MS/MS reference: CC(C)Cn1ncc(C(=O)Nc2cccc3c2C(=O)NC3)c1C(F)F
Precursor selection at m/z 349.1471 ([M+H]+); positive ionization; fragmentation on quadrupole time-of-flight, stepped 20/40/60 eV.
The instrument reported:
m/z (Th);Abundance;Ion
69.0136;2;
98.0038;4;
125.0150;10;C5H2FN2O+
145.0215;100;C5H3F2N2O+
201.0843;78;C9H11F2N2O+
309.1354;3;C17H17N4O2+
329.1408;3;C17H18FN4O2+
331.1371;2;C17H17F2N4O+
349.1470;5;C17H19F2N4O2+
Ion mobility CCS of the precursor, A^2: 177.5
